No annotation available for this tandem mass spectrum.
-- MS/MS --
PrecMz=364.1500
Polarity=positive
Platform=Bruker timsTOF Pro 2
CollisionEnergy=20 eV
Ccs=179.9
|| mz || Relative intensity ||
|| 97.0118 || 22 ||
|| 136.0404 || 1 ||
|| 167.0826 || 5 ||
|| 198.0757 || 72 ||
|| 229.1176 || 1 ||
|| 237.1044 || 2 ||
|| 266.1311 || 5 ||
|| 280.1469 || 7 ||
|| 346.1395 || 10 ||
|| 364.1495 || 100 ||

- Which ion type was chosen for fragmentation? [M+H]+
- Formula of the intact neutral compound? C18H22FN3O2S
- Propose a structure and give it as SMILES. Cc1ccc(C(=O)N(C)CC2CC(F)CN2Cc2cccs2)c(=O)[nH]1
